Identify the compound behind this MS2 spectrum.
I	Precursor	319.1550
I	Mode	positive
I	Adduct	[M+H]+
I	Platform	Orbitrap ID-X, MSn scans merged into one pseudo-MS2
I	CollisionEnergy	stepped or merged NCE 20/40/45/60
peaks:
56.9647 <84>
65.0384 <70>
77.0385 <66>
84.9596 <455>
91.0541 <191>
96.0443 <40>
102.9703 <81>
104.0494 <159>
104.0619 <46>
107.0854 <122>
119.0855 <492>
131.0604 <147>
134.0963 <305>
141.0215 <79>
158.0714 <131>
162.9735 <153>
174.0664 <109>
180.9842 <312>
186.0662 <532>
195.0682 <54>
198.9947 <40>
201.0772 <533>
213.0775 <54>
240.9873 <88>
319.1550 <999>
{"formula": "C19H18N4O", "smiles": "n1cncc(-c2ccc(C(=O)NCc3ccc(C)c(C)c3)cn2)c1", "name": "N-[(3,4-DIMETHYLPHENYL)METHYL]-6-(PYRIMIDIN-5-YL)PYRIDINE-3-CARBOXAMIDE"}
